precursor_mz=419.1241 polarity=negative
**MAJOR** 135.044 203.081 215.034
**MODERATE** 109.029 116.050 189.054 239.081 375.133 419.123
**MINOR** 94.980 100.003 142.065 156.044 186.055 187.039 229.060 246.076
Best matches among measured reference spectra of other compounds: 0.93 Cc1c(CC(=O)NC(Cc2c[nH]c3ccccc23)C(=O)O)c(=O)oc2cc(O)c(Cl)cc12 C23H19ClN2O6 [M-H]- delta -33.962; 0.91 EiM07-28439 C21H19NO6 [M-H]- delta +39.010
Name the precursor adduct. [M-H]-
Neutral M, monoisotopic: 420.1321
Candidate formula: C23H20N2O6
Interpreted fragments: 375.133 C22H19N2O4-; 246.076 C13H12NO4-; 215.034 C12H7O4-; 203.081 C11H11N2O2-; 189.054 C11H9O3-; 187.039 C11H7O3-; 135.044 C8H7O2-; 116.050 C8H6N-
Structural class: Organic acids and derivatives > Carboxylic acids and derivatives
Predicted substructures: carboxylic acid; amide; phenol; benzene ring; indole
Output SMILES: Cc1c(CC(=O)NC(Cc2c[nH]c3ccccc23)C(=O)O)c(=O)oc2cc(O)ccc12
Can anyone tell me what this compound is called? EiM07-20340
Instrument: Orbitrap ID-X
Energy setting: NCE 30%
